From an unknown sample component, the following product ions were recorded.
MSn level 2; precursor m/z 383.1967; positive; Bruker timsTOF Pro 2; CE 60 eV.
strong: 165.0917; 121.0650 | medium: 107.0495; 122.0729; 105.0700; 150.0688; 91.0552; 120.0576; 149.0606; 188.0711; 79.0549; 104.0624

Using [M+H]+, the arithmetic 383.1967 - 1.0073 gives 382.1894 Da for M.
Tolerance 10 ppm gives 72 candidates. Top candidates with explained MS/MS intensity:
C22H26N2O4 +0.4 ppm, 100%
C15H26N8O2S -1.4 ppm, 100%
C19H27FN2O5 -2.6 ppm, 100%
C17H27ClN6O2 +2.7 ppm, 100%
C16H27N6O3P +3.1 ppm, 100%
Tied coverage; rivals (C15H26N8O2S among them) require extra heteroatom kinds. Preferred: C22H26N2O4, +0.4 ppm, RDBE 11.
Breaking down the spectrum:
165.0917 C10H13O2+, loss of C12H14N2O2
150.0688 C9H10O2+, loss of C13H17N2O2
149.0606 C9H9O2+, loss of C13H18N2O2
122.0729 C8H10O+, loss of C14H17N2O3
121.0650 C8H9O+, loss of C14H18N2O3; methoxybenzyl
120.0576 C8H8O+, loss of C14H19N2O3
107.0495 C7H7O+, loss of C15H20N2O3; hydroxybenzyl
105.0700 C8H9+, loss of C14H18N2O4
91.0552 C7H7+, loss of C15H20N2O4; benzyl/tropylium
Likely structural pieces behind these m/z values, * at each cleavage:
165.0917 *Cc1cc(OC)c(OC)cc1C
150.0688 *c1cc(OC)c(OC)cc1C
149.0606 *c1cc(OC)c(OC)cc1C
Best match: COc1cc(C)c(CN(C)C(=O)c2ccc3c(c2)CCCC(=O)N3)cc1OC [C22H26N2O4]
